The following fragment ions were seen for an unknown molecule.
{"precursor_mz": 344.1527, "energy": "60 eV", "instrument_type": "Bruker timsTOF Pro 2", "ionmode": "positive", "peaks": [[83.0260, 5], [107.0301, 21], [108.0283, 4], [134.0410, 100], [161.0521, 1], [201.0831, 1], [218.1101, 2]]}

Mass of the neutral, [M+H]+ basis: 344.1527 - 1.0073 = 343.1454 Da
Of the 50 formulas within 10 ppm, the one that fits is C17H18FN5O2 (+2.8 ppm, RDBE 11).
Peak-by-peak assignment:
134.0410 C8H5FN+, loss of C9H14N4O2
107.0301 C7H4F+, loss of C10H15N5O2
Putative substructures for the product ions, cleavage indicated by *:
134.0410 *Cc1cc(C#N)ccc1F
107.0301 *Cc1cc(*)ccc1F
Answer: N-{1-[(5-cyano-2-fluorophenyl)methyl]-3-(3-methyl-1,2,4-oxadiazol-5-yl)pyrrolidin-3-yl}acetamide; C17H18FN5O2; CC(=O)NC1(c2nc(C)no2)CCN(Cc2cc(C#N)ccc2F)C1
